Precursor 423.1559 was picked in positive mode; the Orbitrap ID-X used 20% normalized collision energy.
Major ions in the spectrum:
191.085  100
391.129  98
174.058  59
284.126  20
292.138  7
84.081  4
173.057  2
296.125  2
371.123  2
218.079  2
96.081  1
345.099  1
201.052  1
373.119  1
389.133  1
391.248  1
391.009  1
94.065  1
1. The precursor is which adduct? [M+H]+
2. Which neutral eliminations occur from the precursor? CH4O (methanol) to 391.129
3. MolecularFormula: C18H25F3N2O4S
4. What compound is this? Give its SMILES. COC1(CNC(=O)CCc2ccc(C(F)(F)F)cc2)CCN(S(C)(=O)=O)CC1
